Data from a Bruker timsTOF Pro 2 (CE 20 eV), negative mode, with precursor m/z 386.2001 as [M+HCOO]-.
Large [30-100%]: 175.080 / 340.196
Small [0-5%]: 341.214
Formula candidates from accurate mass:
C10H27N7O6 (-1.1 ppm), C15H29F2NO5 (+1.5 ppm), C18H31NO3S (-1.7 ppm), C15H33Cl2N3O (+5.4 ppm), C15H30ClF2N3O (-7.8 ppm); 28 CHNOPSFCl formulas within 10 ppm
Provide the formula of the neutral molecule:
C18H31NO3S
State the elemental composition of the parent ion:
C19H32NO5S-
Which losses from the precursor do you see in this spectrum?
CH2O2 (formic acid from the adduct) to 340.196
Number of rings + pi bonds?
4
What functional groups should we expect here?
amide, sulfone
Assigned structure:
C1(C(C)NC(=O)CS(=O)(=O)CC2CCCCC2)CC2CCC1C2
Molecule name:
N-(1-{bicyclo[2.2.1]heptan-2-yl}ethyl)-2-cyclohexylmethanesulfonylacetamide
